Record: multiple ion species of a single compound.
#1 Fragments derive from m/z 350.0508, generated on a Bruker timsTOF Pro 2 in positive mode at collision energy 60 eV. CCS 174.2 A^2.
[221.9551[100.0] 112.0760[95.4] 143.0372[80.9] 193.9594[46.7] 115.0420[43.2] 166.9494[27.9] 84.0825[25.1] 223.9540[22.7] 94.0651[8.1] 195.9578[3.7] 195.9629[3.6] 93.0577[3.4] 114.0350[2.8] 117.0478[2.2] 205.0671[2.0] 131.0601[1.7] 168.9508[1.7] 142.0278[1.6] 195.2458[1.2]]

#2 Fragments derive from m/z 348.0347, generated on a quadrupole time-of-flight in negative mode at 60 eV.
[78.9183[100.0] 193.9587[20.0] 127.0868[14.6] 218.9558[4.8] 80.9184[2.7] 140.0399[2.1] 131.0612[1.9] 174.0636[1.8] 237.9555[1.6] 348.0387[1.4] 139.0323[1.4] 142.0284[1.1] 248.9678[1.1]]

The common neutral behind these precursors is 349.0435 from 350.0508 as [M+H]+; 349.0420 from 348.0347 as [M-H]-.
Based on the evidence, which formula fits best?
C15H16BrN3O2
Can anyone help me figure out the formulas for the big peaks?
from the [M+H]+ precursor, 221.9551 C9H5BrNO+, 193.9594 C8H5BrN+, 143.0372 C9H5NO+, 115.0420 C8H5N+, 112.0760 C6H10NO+
Which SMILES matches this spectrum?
NC(=O)C1CCN(C(=O)c2c[nH]c3ccc(Br)cc23)CC1
